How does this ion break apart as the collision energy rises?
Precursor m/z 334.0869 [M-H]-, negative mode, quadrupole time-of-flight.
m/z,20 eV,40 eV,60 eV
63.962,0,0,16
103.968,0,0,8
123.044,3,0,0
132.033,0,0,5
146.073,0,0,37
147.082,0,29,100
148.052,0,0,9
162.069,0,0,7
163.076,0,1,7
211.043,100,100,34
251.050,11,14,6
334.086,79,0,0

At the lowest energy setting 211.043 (C10H11O3S-) is the base peak; at the highest, 147.082 (C10H11O-) is.
Question: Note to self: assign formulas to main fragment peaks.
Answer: 211.043 C10H11O3S-, 147.082 C10H11O-, 63.962 O2S-
Question: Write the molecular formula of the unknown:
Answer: C15H17N3O4S
Question: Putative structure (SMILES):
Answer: CC1(C)Cc2cc(S(=O)(=O)Nc3noc(C4CC4)n3)ccc2O1
